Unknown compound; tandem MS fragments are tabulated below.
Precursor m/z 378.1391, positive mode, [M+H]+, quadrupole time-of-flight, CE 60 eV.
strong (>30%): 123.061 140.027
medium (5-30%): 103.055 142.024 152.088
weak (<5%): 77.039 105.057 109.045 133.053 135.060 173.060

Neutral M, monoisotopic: 377.1306. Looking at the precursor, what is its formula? C19H22ClFN3O2+. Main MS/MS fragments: 152.088 C9H11FN+; 123.061 C8H8F+; 103.055 C8H7+. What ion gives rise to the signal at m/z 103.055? C8H7+. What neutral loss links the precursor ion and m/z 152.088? C10H11ClN2O2. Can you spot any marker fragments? 77.039 = phenyl. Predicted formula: C19H21ClFN3O2. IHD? 10. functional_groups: amide, tertiary amine, benzene ring, aryl fluoride, aryl chloride. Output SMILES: CN(CC(=O)NCCc1ccc(F)cc1)CC(=O)Nc1ccc(Cl)cc1.
